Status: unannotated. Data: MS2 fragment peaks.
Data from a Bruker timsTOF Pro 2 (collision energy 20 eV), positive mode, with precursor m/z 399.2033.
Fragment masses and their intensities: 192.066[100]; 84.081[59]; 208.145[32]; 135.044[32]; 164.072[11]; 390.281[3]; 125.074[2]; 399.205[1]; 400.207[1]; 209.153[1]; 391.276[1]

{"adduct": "[M+H]+", "formula": "C21H26N4O4", "smiles": "COc1ccccc1C(=O)NCC(=O)N1CCCCC1c1nnc(C2CCC2)o1"}
